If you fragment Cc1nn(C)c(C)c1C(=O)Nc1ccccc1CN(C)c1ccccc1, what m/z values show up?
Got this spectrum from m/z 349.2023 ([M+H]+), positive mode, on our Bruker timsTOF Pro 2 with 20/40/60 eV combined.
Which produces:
**high (over 30%)** 132.045 / 137.071 / 242.129
**low (up to 5%)** 77.039 / 104.050 / 349.203
Ion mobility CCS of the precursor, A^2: 184.7
